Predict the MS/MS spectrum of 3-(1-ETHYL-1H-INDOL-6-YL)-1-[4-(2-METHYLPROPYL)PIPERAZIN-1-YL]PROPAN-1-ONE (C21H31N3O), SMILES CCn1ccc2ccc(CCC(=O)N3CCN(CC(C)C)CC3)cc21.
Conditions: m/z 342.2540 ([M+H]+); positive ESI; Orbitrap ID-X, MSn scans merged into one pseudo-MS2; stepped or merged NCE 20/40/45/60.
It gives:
strong (>30%): 130.065 [C9H8N+] 143.154 [C8H19N2+] 158.096 [C11H12N+] 342.254 [C21H32N3O+]
medium (5-30%): 44.049 [C2H6N+] 57.070 [C4H9+] 77.038 [C6H5+] 87.092 [C4H11N2+] 95.049 [C6H7O+] 103.054 115.054 [C9H7+] 142.065 [C10H8N+] 143.073 [C10H9N+]
weak (<5%): 41.039 [C3H5+] 100.112 [C6H14N+] 102.046 105.045 [C6H5N2+] 141.057 [C10H7N+] 200.107 [C13H14NO+] 299.212 [C19H27N2O+]
